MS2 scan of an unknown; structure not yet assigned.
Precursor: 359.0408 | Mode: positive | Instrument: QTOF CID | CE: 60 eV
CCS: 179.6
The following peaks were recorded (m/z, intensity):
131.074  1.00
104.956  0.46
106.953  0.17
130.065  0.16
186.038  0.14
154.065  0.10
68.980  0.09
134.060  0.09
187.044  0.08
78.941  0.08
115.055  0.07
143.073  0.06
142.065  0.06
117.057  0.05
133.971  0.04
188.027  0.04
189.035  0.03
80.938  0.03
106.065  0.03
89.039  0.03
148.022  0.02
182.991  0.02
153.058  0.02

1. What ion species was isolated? [M+H]+
2. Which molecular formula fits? C13H15ClN4O2S2
3. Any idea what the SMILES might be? c12ccc(S(=O)(=O)N(C)C)cc1CCN2Cc1nnsc1Cl
